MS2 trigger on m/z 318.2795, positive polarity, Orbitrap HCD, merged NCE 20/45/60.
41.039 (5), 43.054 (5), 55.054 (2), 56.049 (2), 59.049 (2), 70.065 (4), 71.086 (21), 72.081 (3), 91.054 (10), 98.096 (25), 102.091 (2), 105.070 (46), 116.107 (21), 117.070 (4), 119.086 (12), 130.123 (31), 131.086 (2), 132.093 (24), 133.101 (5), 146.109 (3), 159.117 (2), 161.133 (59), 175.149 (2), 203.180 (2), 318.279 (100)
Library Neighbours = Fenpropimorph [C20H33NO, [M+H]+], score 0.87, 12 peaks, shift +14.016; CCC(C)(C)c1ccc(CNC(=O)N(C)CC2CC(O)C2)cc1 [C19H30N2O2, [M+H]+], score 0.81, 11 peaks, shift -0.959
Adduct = [M+H]+
Neutral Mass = 317.2719
Candidate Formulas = C21H35NO (+1.1 ppm), C18H36FNO2 (-2.5 ppm)
Formula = C21H35NO
Fragments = 161.133 C12H17+, 132.093 C10H12+, 130.123 C7H16NO+, 116.107 C6H14NO+, 98.096 C6H12N+
Class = Phenylpropanes
Smiles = CCC(C)(C)c1ccc(CC(C)CN2CC(C)OC(C)C2)cc1
Name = Amorolfine
